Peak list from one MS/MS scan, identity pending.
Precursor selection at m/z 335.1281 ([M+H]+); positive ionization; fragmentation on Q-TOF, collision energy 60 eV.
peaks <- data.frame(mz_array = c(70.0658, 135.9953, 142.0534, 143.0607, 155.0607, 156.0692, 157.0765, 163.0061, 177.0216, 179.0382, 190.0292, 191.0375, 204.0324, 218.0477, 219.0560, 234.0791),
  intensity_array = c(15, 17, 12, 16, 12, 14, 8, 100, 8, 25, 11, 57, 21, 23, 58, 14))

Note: [M+H]+ assumed; M = 335.1281 - 1.0073 = 334.1208 Da.
There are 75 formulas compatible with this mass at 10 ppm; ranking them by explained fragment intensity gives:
C13H22N2O6S +2.9 ppm, 84%
C16H19ClN4O2 +3.5 ppm, 83%
C15H19N4O3P +4.0 ppm, 83%
C9H21F3N6S2 -3.9 ppm, 64%
In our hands C16H19ClN4O2 and C13H22N2O6S covered the product ions equally; we went with C16H19ClN4O2 (+3.5 ppm, RDBE 9).
Subformula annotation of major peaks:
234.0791 C12H13ClN3+, loss of C4H7NO2
218.0477 C11H9ClN3+, loss of C5H11NO2
204.0324 C10H7ClN3+, loss of C6H13NO2
191.0375 C10H8ClN2+, loss of C6H12N2O2
179.0382 C9H8ClN2+, loss of C7H12N2O2
163.0061 C8H4ClN2+, loss of C8H16N2O2
143.0607 C9H7N2+, loss of C7H13ClN2O2
135.9953 C7H3ClN+, loss of C9H17N3O2
70.0658 C4H8N+, loss of C12H12ClN3O2
Q: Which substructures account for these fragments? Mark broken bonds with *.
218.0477 *N1CCN(c2ccc(C#N)c(Cl)c2)CC1
135.9953 *c1ccc(C#N)c(Cl)c1
Identified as 3-[4-(3-chloro-4-cyanophenyl)piperazin-1-yl]oxolane-3-carboxamide (C16H19ClN4O2); SMILES: c1(Cl)cc(N2CCN(C3(C(N)=O)CCOC3)CC2)ccc1C#N
